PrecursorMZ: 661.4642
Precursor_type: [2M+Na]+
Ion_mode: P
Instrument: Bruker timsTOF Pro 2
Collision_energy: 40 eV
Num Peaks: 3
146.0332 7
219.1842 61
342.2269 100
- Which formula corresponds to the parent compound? C17H29N5O
- Functional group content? tertiary amine, urea, pyrazole
- Annotated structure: C1(CN2CCCN(C(=O)Nc3ccn(C)n3)CC2)CCCCC1
